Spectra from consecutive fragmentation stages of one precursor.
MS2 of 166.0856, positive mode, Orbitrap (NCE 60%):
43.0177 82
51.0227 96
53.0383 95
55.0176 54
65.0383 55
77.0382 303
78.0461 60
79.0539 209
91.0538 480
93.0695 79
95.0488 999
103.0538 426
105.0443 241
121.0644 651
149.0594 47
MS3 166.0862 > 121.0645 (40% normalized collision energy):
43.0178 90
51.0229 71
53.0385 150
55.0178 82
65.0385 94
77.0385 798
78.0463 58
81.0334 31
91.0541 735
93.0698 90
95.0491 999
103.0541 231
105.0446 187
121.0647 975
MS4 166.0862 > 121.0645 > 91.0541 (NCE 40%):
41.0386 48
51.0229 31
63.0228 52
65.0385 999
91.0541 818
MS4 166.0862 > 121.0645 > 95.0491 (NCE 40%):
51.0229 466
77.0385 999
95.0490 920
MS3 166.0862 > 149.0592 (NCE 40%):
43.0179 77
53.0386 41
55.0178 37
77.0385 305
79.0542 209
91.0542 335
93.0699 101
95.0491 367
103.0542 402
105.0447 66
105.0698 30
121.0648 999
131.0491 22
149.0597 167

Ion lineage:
C9H12NO2+ -(CH3NO)-> C8H9O+ -(CH2O)-> C7H7+
C9H12NO2+ -(CH3NO)-> C8H9O+ -(C2H2)-> C6H7O+
C9H12NO2+ -(H3N)-> C9H9O2+
Q: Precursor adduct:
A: [M+H]+
Q: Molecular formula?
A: C9H11NO2
Q: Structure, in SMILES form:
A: Cc1ccc(C(=O)O)cc1CN
